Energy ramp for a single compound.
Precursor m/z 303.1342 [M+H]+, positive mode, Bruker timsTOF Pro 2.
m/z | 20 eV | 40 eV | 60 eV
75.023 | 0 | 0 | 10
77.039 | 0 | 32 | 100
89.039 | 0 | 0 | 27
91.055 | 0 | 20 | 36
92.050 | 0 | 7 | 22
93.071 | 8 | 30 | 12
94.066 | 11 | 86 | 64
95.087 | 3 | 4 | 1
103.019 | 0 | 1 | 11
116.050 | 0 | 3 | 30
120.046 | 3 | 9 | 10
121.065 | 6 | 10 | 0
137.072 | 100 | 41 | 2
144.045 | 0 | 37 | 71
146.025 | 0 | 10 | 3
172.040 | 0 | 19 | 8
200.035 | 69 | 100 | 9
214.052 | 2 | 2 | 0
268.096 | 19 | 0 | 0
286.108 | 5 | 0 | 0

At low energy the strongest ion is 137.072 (C7H9N2O+), but at high energy 77.039 (C6H5+) outgrows it.
Molecular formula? C16H18N2O4
Inferred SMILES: NC(=O)c1cccc(NC(=O)C2(C(=O)O)CC3(CCC3)C2)c1
